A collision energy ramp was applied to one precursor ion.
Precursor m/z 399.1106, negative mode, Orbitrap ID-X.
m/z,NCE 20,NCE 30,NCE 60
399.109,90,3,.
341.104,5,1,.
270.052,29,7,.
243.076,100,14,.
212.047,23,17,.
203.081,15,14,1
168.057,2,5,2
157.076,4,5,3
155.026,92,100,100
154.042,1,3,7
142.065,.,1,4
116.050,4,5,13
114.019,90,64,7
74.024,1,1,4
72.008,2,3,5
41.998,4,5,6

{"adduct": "[M-H]-", "fragments": "270.052 C12H13ClNO4-; 243.076 C13H11N2O3-; 212.047 C10H11ClNO2-; 203.081 C11H11N2O2-; 116.050 C8H6N-; 114.019 C4H4NO3-", "formula": "C21H21ClN2O4", "smiles": "Cc1cc(OCC(=O)NC(Cc2c[nH]c3ccccc23)C(=O)O)cc(C)c1Cl"}
